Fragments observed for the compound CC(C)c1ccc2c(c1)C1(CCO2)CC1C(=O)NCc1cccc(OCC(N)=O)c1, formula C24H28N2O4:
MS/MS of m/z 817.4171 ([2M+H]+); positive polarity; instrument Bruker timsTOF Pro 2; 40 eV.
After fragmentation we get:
409.2123 100 "C24H29N2O4+", 187.0762 35 "C12H11O2+", 229.1232 27 "C15H17O2+", 350.1388 13 "C21H20NO4+", 164.0713 11 "C9H10NO2+", 181.0982 8 "C9H13N2O2+",
364.1913 6 "C23H26NO3+", 392.1865 5 "C24H26NO4+", 367.1662 4 "C21H23N2O4+"
CCS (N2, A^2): 278.1
